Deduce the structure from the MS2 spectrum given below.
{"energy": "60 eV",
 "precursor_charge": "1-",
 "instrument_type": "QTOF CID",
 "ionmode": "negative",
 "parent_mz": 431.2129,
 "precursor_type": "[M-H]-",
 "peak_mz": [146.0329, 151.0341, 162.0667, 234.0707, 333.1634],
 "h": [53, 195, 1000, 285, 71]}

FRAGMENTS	234.0707 C11H12N3OS-, 151.0341 C7H7N2S-
FORMULA	C22H32N4O3S
GROUPS	amide; thiazole
SMILES	Cc1nc(-c2c(C)c(C)nn(C)c2=O)sc1C(=O)NCC1CCCOC1C(C)(C)C
